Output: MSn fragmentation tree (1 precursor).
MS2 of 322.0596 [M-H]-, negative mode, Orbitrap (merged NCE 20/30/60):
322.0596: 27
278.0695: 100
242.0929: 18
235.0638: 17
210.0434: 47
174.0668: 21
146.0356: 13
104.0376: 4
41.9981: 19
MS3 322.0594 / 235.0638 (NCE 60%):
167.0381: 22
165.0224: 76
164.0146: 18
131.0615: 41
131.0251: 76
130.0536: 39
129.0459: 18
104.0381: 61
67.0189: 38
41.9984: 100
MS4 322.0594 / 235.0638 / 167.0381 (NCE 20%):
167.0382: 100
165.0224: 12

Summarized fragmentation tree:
C14H13ClN3O4-, minus C2HNO3 gives C12H12ClN2O-, minus C4H4O gives C8H8ClN2-
Molecular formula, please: C14H14ClN3O4. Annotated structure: O=C1NCCN1c1cc(NC(=O)C2(C(=O)O)CC2)ccc1Cl.
